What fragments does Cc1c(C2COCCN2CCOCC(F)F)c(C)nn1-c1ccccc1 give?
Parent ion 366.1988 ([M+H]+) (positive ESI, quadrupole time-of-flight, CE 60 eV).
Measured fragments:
118.066	100
77.039	62	C6H5+
215.119	50
185.108	48	C12H13N2+
144.081	35
143.073	30
130.066	29
171.093	19
